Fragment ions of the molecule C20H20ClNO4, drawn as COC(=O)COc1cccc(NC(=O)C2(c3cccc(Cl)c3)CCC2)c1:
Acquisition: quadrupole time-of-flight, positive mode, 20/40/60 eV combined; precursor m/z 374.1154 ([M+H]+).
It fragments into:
over 30%:
129.0703 [C10H9+] / 130.0781 [C10H10+] / 137.0157 [C8H6Cl+] / 165.0472 [C10H10Cl+] / 374.1157 [C20H21ClNO4+]
5 to 30%:
102.0465 [C8H6+] / 115.0544 [C9H7+] / 116.0620 [C9H8+] / 122.0605 [C7H8NO+] / 125.0157 [C7H6Cl+] / 128.0624 [C10H8+] / 151.0313 [C9H8Cl+] / 314.0942 [C18H17ClNO2+]
